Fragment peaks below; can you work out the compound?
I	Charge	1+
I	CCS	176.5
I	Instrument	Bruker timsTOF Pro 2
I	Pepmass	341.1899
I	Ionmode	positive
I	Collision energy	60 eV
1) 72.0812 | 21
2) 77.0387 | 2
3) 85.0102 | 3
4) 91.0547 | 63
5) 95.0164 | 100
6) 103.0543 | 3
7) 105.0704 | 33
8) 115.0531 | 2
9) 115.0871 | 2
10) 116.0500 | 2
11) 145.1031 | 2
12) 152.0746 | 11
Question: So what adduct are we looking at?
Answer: [M+H]+
Question: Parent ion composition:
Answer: C17H29N2O3S+
Question: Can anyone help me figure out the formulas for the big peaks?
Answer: 95.0164 C2H7O2S+, 91.0547 C7H7+, 72.0812 C4H10N+
Question: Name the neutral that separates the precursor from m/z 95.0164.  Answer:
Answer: C15H22N2O
Question: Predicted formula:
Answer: C17H28N2O3S
Question: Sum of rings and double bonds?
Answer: 5
Question: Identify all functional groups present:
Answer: urea, benzene ring
Question: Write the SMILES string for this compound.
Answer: CC(CS(C)(=O)=O)N(C)C(=O)NCC(C)(C)Cc1ccccc1
